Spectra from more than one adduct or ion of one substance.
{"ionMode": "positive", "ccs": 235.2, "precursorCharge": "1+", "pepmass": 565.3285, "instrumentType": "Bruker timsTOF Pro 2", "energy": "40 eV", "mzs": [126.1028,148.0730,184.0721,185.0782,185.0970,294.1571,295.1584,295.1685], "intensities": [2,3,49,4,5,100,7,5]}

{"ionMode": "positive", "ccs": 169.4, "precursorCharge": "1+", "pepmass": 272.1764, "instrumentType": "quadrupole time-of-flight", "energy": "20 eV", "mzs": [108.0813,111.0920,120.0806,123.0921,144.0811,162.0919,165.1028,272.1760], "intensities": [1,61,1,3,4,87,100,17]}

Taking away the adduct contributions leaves 271.1696 from 565.3285 as [2M+Na]+, 271.1691 from 272.1764 as [M+H]+.
FORMULA: C16H21N3O
FRAGMENTS: from the [M+H]+ precursor, 165.1028 C9H13N2O+, 162.0919 C10H12NO+, 144.0811 C10H10N+, 111.0920 C6H11N2+
SMILES: Cc1ccc(NC(=O)CCn2nc(C)c(C)c2C)cc1
